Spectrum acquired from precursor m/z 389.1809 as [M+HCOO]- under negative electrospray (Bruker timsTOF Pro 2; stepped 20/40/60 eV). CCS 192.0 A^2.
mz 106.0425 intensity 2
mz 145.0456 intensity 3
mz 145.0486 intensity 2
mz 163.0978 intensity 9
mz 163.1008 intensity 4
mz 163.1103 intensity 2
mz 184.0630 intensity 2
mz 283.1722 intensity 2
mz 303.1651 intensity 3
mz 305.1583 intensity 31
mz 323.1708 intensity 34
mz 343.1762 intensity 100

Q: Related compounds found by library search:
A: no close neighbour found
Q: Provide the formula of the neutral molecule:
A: C16H23F3N4O
Q: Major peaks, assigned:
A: 343.1762 C16H22F3N4O-, 305.1583 C16H19F2N4-, 163.0978 C8H11N4-
Q: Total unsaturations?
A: 6
Q: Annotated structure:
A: OC1(CNc2cc(N3CCCC3)ncn2)CCCC(C(F)(F)F)C1
